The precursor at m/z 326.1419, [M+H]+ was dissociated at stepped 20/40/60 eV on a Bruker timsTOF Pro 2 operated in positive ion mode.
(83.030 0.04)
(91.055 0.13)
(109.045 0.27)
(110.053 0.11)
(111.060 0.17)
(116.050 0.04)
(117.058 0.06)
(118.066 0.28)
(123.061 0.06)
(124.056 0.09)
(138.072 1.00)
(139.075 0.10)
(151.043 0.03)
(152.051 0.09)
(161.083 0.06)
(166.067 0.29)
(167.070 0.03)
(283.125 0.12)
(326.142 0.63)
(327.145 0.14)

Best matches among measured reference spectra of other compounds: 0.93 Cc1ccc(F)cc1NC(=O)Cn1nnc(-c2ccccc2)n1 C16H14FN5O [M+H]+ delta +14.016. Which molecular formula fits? C17H16FN5O. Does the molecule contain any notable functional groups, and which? amide, benzene ring, aryl fluoride. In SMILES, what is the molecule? Cc1ccc(NC(=O)Cn2nnc(-c3ccccc3C)n2)cc1F.
